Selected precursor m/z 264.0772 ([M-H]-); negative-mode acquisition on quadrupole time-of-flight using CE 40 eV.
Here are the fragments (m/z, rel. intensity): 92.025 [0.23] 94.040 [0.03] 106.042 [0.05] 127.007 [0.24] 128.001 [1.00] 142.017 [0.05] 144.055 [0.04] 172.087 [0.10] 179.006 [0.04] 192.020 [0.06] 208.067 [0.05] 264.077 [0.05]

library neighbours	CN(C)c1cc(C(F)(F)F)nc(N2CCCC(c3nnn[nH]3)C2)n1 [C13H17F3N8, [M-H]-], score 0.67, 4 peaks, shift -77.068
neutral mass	265.0843
formula	C10H12ClN7
precursor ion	C10H11ClN7-
smiles	Clc1cnc(N2CCCC(c3nnn[nH]3)C2)nc1
